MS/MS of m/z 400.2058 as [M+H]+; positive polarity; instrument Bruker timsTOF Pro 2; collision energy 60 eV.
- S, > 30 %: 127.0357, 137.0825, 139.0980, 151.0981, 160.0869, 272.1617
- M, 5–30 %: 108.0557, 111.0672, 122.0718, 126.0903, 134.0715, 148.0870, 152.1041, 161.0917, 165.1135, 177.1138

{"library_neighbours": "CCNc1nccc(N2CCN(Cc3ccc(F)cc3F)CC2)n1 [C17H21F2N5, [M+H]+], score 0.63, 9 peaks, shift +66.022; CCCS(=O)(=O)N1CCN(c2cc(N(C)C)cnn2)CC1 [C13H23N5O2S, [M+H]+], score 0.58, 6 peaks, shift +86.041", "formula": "C20H23F2N7", "fragments": "160.0869 C9H10N3+, 151.0981 C7H11N4+, 139.0980 C6H11N4+, 137.0825 C6H9N4+, 127.0357 C7H5F2+", "groups": "benzene ring, piperidine, pyrimidine, aryl fluoride", "smiles": "CN(Cc1ccc(F)c(F)c1)c1nnc(C2CCN(c3ncccn3)CC2)n1C", "name": "N-[(3,4-difluorophenyl)methyl]-N,4-dimethyl-5-[1-(pyrimidin-2-yl)piperidin-4-yl]-4H-1,2,4-triazol-3-amine"}
